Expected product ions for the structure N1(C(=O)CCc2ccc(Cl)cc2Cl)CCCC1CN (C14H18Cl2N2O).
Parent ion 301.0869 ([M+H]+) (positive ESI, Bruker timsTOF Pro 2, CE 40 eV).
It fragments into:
strong (>30%): 84.0814 [C5H10N+] 158.9770 [C7H5Cl2+] 172.9928 [C8H7Cl2+]
medium (5-30%): 137.0159 [C8H6Cl+] 218.0143 [C9H10Cl2NO+] 284.0608 [C14H16Cl2NO+]
weak (<5%): 82.0654 [C5H8N+] 101.0391 [C8H5+] 101.1083 [C5H13N2+] 102.0468 [C8H6+]
CCS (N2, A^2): 162.2
